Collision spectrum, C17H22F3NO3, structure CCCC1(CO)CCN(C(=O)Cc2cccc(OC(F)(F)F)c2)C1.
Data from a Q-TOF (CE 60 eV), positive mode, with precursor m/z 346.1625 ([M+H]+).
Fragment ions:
175.0371 100
144.1389 4
126.1287 18
109.0455 69
98.0969 9
89.0384 3
84.0813 6
83.0730 5
83.0293 20
82.0660 4
70.0652 8
68.9949 6
68.0501 4
